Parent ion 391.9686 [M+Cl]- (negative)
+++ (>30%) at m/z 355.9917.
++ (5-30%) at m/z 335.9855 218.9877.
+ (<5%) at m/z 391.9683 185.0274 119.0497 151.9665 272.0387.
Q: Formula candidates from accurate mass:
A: C14H7N5O3S2 (+0.5 ppm), C12H6F6NO3P (+0.7 ppm), C13H7Cl2F2N5O (-1.0 ppm), C9H10F2N3O6PS (-1.1 ppm), C12H14Cl2FNO4S (-3.5 ppm); 68 CHNOPSFCl formulas within 5 ppm
Q: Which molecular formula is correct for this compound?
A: C12H14Cl2FNO4S
Q: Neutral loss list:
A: ClH (hydrogen chloride) to 355.9917
Q: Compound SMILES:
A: CS(=O)(=O)c1ccc(C(O)C(CF)NC(=O)C(Cl)Cl)cc1
Q: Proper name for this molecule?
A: Florfenicol
Q: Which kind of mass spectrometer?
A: Orbitrap ID-X
Q: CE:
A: NCE 15%
